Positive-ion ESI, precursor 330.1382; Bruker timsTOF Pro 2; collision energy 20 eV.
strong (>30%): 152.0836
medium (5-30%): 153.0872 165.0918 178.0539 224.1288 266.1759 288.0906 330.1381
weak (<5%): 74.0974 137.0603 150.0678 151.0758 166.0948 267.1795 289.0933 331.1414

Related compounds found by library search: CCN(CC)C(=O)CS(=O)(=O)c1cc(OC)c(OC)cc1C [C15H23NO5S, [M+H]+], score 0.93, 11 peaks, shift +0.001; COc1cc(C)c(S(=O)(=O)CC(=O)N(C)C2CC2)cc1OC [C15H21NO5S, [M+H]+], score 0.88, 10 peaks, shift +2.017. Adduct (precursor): [M+H]+. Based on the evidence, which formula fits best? C15H23NO5S. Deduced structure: COc1cc(C)c(S(=O)(=O)CC(=O)N(C)C(C)C)cc1OC. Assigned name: 2-(4,5-dimethoxy-2-methylbenzenesulfonyl)-N-methyl-N-(propan-2-yl)acetamide.
